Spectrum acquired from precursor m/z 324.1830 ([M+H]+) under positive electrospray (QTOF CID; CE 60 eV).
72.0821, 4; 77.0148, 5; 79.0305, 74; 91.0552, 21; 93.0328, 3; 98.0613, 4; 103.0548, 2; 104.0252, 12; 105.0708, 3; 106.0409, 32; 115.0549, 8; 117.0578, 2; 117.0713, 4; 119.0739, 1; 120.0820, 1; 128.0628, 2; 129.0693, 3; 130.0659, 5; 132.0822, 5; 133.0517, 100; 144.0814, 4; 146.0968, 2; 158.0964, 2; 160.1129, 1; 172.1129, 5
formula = C18H21N5O
fragments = 133.0517 C6H5N4+; 106.0409 C5H4N3+; 104.0252 C5H2N3+; 91.0552 C7H7+; 79.0305 C4H3N2+
diagnostic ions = 91.0552 = benzyl/tropylium
smiles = CCN1CCOC(CNc2nccnc2C#N)C1c1ccccc1
name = 3-({[(2S,3S)-4-ethyl-3-phenylmorpholin-2-yl]methyl}amino)pyrazine-2-carbonitrile
